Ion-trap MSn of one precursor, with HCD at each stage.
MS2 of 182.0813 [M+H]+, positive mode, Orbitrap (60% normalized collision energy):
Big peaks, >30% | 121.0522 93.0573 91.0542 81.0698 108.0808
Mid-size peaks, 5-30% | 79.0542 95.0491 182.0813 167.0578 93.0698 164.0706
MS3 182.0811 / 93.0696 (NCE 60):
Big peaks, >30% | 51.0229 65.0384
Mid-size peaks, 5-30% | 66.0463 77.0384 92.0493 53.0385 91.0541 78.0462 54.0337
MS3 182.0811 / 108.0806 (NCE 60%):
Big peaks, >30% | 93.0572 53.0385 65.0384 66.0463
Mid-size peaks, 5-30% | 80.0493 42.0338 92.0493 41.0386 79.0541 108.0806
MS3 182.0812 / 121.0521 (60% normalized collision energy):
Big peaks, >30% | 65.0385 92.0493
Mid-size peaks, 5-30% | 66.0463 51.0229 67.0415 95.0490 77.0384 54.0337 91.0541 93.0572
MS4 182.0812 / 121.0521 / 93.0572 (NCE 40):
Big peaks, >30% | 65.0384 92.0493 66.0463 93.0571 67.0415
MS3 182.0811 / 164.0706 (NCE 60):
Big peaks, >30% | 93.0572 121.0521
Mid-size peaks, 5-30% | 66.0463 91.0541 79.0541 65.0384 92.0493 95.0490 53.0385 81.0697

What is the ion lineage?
C9H12NO3+, minus C2H2O3 gives C7H10N+
C9H12NO3+, minus C2H5O2 gives C7H7NO+, minus CO gives C6H7N+
C9H12NO3+, minus H2O gives C9H10NO2+
1. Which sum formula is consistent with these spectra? C9H11NO3
2. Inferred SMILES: CC(C)c1ccc(C(=O)O)c(=O)[nH]1
